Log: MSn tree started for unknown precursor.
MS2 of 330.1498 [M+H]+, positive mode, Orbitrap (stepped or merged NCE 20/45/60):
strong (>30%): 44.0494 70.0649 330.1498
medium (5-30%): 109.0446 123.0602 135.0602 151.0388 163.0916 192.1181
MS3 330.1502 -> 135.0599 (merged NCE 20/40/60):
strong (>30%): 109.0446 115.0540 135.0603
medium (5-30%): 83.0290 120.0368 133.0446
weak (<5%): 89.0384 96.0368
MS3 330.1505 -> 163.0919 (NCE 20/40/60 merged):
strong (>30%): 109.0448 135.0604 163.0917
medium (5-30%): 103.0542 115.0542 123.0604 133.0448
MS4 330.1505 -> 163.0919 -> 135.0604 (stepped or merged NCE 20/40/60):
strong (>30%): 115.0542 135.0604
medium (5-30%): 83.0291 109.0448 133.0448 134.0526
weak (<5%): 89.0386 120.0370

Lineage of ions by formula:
C19H21FNO3+ -(C10H13NO3)-> C9H8F+
C19H21FNO3+ -(C8H9NO3)-> C11H12F+ -(C2H4)-> C9H8F+
formula: C19H20FNO3
class: Piperidines / Phenylpiperidines
smiles: c1cc(F)ccc1C1CCNCC1COc1ccc2c(c1)OCO2
name: paroxetine
